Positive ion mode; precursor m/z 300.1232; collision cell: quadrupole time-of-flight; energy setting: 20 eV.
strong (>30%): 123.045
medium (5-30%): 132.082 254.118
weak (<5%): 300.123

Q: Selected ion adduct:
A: [M+H]+
Q: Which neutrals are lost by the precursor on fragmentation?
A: CH2O2 (formic acid (or H2O + CO)) to 254.118
Q: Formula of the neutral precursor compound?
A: C17H17NO4
Q: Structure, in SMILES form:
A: c1ccc2c(c1)C(C(=O)O)N(C(=O)c1ccoc1CC)CC2
